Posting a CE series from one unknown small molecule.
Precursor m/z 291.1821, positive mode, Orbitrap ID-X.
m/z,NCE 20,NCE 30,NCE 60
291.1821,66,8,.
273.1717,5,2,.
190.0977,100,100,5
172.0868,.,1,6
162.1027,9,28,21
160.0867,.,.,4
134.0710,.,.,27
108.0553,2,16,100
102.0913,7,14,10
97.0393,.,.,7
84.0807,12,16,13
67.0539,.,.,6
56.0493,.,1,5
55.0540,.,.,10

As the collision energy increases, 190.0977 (C10H12N3O+) gives way to 108.0553 (C5H6N3+) as the dominant ion.
Question: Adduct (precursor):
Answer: [M+H]+
Question: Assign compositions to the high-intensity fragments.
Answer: 190.0977 C10H12N3O+; 162.1027 C9H12N3+; 134.0710 C7H8N3+; 108.0553 C5H6N3+; 102.0913 C5H12NO+; 84.0807 C5H10N+; 55.0540 C4H7+
Question: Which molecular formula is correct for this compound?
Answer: C15H22N4O2
Question: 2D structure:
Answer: O=C(C1CCN(c2cnccn2)CC1)N1CCCC1CO
